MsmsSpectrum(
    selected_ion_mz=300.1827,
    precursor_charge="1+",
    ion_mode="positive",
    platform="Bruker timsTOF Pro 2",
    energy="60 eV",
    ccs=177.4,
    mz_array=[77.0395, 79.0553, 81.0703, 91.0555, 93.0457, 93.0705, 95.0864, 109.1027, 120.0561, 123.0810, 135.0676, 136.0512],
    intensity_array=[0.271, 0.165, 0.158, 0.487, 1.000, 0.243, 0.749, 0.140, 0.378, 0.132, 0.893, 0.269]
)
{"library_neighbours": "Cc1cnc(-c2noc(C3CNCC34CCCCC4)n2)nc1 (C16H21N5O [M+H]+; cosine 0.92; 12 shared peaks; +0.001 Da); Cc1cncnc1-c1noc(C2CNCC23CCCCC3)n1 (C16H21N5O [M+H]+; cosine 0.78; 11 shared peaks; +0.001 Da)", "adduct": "[M+H]+", "neutral_mass": "299.1746", "formula": "C16H21N5O", "smiles": "Cc1ccnc(-c2noc(C3CNCC34CCCCC4)n2)n1"}
